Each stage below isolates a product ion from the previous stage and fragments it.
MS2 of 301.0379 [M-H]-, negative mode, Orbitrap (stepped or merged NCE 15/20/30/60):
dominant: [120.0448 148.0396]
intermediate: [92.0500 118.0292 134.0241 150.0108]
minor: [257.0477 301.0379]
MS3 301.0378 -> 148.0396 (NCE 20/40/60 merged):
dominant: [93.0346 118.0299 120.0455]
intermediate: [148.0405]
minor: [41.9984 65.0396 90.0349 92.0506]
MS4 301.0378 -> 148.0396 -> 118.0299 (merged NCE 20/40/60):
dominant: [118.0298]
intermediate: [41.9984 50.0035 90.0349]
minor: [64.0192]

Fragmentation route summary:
C15H10ClN2O3- -(C7H4ClNO)-> C8H6NO2- -(CH2O)-> C7H4NO-
Which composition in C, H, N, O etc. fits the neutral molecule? C15H11ClN2O3. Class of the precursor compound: Organoheterocyclic compounds > Benzoxazoles. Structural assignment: O=C(Cn1c(=O)oc2ccccc21)Nc1ccc(Cl)cc1.
